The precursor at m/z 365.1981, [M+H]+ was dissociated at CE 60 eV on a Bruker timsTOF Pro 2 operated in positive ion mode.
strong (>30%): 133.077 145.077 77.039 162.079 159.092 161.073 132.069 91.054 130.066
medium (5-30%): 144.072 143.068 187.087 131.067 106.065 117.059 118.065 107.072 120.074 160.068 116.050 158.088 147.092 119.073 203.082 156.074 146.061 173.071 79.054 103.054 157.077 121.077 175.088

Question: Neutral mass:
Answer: 364.1899
Question: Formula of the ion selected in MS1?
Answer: C21H25N4O2+
Question: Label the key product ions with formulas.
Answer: 162.079 C9H10N2O+, 159.092 C10H11N2+, 145.077 C9H9N2+, 133.077 C8H9N2+, 77.039 C6H5+
Question: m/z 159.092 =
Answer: C10H11N2+
Question: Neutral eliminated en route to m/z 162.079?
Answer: C12H15N2O
Question: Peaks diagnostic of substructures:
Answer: 91.054 = benzyl/tropylium, 77.039 = phenyl
Question: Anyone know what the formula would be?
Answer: C21H24N4O2
Question: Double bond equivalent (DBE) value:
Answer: 12
Question: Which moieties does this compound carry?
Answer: amide, lactam, benzene ring, alkyne
Question: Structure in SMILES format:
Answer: C#CCCC1(CCC(=O)Nc2ccc3c(c2)CCC(=O)N3CC2CC2)N=N1
